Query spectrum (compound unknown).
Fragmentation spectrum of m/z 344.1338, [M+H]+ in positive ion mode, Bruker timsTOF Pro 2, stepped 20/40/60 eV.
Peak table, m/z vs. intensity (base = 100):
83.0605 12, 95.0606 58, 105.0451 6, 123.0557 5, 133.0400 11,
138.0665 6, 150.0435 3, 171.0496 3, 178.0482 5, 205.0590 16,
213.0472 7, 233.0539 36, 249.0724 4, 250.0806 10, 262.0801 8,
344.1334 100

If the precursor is [M+H]+, then M = 344.1338 - 1.0073 = 343.1265 Da.
Formula: C14H16F3N5O2, +2.7 ppm, RDBE 8 (one of 60 candidates at 10 ppm).
Assign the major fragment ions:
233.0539 C9H8F3N2O2+, loss of C5H9N3
205.0590 C8H8F3N2O+, loss of C6H9N3O
133.0400 C7H5N2O+, loss of C7H12F3N3O
95.0606 C5H7N2+, loss of C9H10F3N3O2
83.0605 C4H7N2+, loss of C10H10F3N3O2
Product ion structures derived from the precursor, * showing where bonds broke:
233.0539 *C(=O)NCc1ccnc(OCC(F)(F)F)c1
205.0590 *NCc1ccnc(OCC(F)(F)F)c1
133.0400 *C(=O)NCc1ccnc(*)c1
95.0606 *Cc1c[nH]nc1C
Which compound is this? 3-[(3-methyl-1H-pyrazol-4-yl)methyl]-1-{[2-(2,2,2-trifluoroethoxy)pyridin-4-yl]methyl}urea, C14H16F3N5O2, SMILES c1cnc(OCC(F)(F)F)cc1CNC(=O)NCc1c[nH]nc1C.
